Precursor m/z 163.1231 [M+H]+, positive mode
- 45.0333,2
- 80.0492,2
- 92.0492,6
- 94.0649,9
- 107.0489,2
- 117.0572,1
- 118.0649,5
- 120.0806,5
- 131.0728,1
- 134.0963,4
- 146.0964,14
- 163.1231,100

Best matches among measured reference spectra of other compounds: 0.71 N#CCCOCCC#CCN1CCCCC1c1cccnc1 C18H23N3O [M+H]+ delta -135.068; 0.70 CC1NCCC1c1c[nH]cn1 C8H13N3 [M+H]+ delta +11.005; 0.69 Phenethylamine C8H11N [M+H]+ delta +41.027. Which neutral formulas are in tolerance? C10H14N2 (+0.8 ppm). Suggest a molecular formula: C10H14N2. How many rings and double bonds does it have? 5. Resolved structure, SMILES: c1cncc(C2CCCCN2)c1. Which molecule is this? 3-(piperidin-2-yl)pyridine. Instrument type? Orbitrap ID-X. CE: NCE 20.
